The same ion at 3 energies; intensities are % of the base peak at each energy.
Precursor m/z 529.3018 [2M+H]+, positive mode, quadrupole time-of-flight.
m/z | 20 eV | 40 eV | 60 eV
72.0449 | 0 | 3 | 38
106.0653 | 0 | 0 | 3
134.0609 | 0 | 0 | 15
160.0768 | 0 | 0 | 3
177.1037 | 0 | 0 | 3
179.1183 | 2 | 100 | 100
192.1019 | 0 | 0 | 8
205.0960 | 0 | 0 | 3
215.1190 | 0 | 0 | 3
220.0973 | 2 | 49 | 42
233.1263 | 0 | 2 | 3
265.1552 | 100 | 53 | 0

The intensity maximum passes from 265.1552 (C14H21N2O3+) at low energy to 179.1183 (C10H15N2O+) at high energy.
Question: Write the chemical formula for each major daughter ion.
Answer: 265.1552 C14H21N2O3+; 220.0973 C12H14NO3+; 179.1183 C10H15N2O+; 134.0609 C8H8NO+; 72.0449 C3H6NO+
Question: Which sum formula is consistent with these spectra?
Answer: C14H20N2O3
Question: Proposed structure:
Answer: COCCC(=O)Nc1ccc(C)c(C(=O)N(C)C)c1
